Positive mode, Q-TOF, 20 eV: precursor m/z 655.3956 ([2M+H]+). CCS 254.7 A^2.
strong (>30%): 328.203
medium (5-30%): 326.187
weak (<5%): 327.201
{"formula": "C19H25N3O2", "precursor_ion": "C38H51N6O4+", "fragments": "328.203 C19H26N3O2+; 326.187 C19H24N3O2+"}
